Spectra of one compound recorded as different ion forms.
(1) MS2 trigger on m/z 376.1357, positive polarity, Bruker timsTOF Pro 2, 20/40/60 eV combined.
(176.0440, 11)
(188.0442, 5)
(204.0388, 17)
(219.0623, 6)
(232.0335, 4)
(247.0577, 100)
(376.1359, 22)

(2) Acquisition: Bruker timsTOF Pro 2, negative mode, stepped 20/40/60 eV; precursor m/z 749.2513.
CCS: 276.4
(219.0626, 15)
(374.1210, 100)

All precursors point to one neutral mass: 375.1284 from 376.1357 as [M+H]+; 375.1293 from 749.2513 as [2M-H]-.
- Formula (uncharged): C20H19F2NO4
- Which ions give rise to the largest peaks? from the [M+H]+ precursor, 247.0577 C14H9F2O2+; 219.0623 C13H9F2O+; 204.0388 C12H6F2O+; 188.0442 C12H6F2+; 176.0440 C11H6F2+
- Tentative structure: COc1ccc(-c2ccc(C(=O)N3CCC(C(=O)O)CC3)c(F)c2)c(F)c1
